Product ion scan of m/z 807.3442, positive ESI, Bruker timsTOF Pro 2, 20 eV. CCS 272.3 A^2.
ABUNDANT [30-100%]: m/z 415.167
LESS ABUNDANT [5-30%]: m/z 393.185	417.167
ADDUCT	[2M+Na]+
FORMULA	C20H28N2O4S
RDBE	8
